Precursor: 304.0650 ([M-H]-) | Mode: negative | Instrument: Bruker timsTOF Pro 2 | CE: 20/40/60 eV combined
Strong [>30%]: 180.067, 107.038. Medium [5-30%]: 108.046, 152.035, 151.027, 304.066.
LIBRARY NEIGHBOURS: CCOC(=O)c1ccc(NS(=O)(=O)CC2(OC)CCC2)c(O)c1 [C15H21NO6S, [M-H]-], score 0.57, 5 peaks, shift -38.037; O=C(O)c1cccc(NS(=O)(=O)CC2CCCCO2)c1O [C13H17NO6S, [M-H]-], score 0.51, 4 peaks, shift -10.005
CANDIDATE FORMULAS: C15H15NO4S (+0.3 ppm), C10H13ClF5N3 (+1.5 ppm), C10H22Cl2NO3P (+2.8 ppm), C15H13ClFN3O (-2.8 ppm), C8H18ClFN3O4P (+5.0 ppm); 51 CHNOPSFCl formulas within 10 ppm
FORMULA: C15H15NO4S
PRECURSOR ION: C15H14NO4S-
GROUPS: ester; amide; phenol; benzene ring; thiophene
SMILES: Oc1cc(C(=O)OCC)ccc1NC(=O)Cc1ccsc1
